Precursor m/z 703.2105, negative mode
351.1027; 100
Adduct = [2M-H]-
Neutral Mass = 352.1093
Formula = C16H20N2O5S
Instrument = Bruker timsTOF Pro 2
Collision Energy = 20 eV
Ccs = 255.6
